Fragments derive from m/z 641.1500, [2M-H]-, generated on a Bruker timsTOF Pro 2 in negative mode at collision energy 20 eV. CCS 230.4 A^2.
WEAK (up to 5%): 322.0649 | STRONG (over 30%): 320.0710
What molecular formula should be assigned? C14H15N3O4S
MS2 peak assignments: 320.0710 C14H14N3O4S-
